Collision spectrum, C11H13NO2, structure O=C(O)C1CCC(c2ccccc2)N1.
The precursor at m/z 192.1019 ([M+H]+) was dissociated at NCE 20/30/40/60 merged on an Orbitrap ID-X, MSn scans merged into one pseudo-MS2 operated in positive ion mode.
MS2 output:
m/z	129.070	128.062	146.096	157.065	192.102	102.046	91.054	127.054	78.046	145.065	175.076	77.039	79.054	74.024	51.023	95.049
Height	100	95	67	55	35	16	14	11	10	10	9	9	6	5	5	5
assignment	C10H9+	C10H8+	C10H12N+	C11H9O+	C11H14NO2+	C8H6+	C7H7+	C10H7+	C6H6+	C10H9O+	C11H11O2+	C6H5+	C6H7+	C2H4NO2+	C4H3+	-
